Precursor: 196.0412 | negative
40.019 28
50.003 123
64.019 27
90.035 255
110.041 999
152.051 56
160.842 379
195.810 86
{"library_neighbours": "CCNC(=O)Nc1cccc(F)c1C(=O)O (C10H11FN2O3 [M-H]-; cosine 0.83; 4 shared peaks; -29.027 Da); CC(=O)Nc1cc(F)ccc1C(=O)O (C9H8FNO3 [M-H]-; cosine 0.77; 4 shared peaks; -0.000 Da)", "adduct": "[M-H]-", "formula": "C9H8FNO3", "precursor_ion": "C9H7FNO3-", "name": "2-acetamido-6-fluorobenzoic acid", "smiles": "CC(=O)Nc1cccc(F)c1C(=O)O", "instrument": "Orbitrap ID-X, MSn scans merged into one pseudo-MS2", "collision_energy": "NCE 20/30/40/60 merged"}
